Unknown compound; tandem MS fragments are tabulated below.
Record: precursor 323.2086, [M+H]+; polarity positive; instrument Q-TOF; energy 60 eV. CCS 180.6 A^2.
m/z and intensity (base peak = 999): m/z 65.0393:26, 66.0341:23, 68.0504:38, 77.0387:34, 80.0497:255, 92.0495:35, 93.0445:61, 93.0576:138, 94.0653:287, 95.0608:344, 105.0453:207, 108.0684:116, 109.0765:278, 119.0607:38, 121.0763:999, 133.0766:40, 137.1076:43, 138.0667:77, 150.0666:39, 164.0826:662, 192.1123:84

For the [M+H]+ case the neutral comes to 323.2086 - 1.0073 = 322.2013 Da.
My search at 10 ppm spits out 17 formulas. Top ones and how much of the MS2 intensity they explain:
C16H26N4O3 +2.6 ppm, 95%
C14H23FN8 -5.1 ppm, 79%
C9H23FN10O2 +7.4 ppm, 43%
C21H26N2O -9.9 ppm, 75%
Evidence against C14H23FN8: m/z 164.0826 is matched only by C8H10N3O+ from C16H26N4O3.
C16H26N4O3 was retained as the molecular formula: +2.6 ppm, RDBE 6, best fragment agreement.
Fragment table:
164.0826 C8H10N3O+, loss of C8H17NO2
121.0763 C7H9N2+, loss of C9H18N2O3
109.0765 C6H9N2+, loss of C10H18N2O3
95.0608 C5H7N2+, loss of C11H20N2O3
94.0653 C6H8N+, loss of C10H19N3O3
Substructures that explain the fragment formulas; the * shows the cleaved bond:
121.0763 *c1c(C2CCC2)cnn1*
95.0608 *Cc1c(*)cnn1C
All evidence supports C16H26N4O3 with the connectivity COCC1CN(C(=O)NCc2c(C3CCC3)cnn2C)CCO1.
